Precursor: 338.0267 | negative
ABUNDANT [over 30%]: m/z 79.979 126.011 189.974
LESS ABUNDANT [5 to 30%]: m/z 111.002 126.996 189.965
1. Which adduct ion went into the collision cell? [M-H]-
2. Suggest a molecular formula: C15H14ClNO4S
3. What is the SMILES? O=C(O)Cc1ccccc1CNS(=O)(=O)c1ccc(Cl)cc1
4. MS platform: Bruker timsTOF Pro 2
5. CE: 60 eV
6. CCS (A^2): 251.9
